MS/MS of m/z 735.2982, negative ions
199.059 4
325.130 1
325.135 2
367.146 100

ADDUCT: [2M-H]-
FORMULA: C16H24N4O4S
INSTRUMENT: Bruker timsTOF Pro 2
COLLISION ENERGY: 20/40/60 eV combined
CCS: 257.9
